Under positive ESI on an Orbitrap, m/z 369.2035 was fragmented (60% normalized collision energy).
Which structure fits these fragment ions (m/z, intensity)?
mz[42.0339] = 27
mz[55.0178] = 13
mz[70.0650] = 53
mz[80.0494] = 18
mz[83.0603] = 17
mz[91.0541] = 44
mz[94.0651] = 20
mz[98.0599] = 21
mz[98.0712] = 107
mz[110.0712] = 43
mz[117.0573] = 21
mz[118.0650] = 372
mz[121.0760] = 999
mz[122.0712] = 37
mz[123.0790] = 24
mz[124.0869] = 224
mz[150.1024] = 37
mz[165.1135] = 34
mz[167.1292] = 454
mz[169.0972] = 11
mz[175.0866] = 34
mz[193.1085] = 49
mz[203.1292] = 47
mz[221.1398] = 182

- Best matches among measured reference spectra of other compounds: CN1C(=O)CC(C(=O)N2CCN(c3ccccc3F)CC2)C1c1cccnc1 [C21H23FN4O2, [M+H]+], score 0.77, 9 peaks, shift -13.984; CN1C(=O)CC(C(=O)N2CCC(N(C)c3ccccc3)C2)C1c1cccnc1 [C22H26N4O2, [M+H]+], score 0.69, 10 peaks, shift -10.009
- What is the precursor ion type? [M+H]+
- Formula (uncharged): C19H24N6O2
- Detected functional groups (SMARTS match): amide; lactam; pyridine; piperazine; imidazole
- 2D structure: CN1C(=O)CC(C(=O)N2CCN(c3nccn3C)CC2)C1c1cccnc1
